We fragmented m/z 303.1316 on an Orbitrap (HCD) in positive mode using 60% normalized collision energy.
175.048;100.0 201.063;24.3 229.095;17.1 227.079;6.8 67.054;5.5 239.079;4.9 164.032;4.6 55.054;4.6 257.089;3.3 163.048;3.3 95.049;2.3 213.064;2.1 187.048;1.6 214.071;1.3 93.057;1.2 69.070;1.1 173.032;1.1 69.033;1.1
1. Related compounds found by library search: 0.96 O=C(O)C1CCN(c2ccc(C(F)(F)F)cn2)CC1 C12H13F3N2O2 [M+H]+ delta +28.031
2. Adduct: [M+H]+
3. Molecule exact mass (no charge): 302.1242
4. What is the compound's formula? C14H17F3N2O2
5. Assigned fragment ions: 229.095 C11H12F3N2+; 201.063 C9H8F3N2+; 175.048 C7H6F3N2+
6. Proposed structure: CCOC(=O)C1CCN(c2ccc(C(F)(F)F)cn2)CC1
